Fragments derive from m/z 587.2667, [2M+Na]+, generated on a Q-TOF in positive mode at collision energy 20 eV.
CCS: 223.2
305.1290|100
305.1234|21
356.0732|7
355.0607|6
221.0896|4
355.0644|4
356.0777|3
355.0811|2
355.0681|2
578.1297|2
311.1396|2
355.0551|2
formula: C14H19FN2O3
smiles: C(CNC(=O)C1CC(O)CN1)c1ccc(OC)c(F)c1
